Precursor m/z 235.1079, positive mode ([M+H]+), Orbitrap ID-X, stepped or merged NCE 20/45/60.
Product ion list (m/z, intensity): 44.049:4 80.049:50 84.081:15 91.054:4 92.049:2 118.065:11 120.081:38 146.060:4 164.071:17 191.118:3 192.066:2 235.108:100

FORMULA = C12H14N2O3
SMILES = c1(C2C(C(=O)O)CC(=O)N2CC)cccnc1
